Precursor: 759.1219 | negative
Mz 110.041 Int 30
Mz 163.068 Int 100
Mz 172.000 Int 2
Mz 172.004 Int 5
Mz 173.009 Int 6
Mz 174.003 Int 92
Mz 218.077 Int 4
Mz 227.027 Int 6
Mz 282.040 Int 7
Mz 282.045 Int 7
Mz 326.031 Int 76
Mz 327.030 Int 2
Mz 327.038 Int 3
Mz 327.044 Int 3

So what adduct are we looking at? [2M-H]-. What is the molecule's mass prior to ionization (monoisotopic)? 380.0642. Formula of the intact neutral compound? C17H14F2N2O4S. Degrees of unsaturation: 11. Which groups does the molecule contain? carboxylic acid; aniline nitrogen; nitrile; sulfonamide; benzene ring; aryl fluoride. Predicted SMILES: Cc1c(F)cc(C(=O)O)cc1S(=O)(=O)N(CCC#N)c1ccc(F)cc1. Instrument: Bruker timsTOF Pro 2. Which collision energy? 60 eV. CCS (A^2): 256.4.
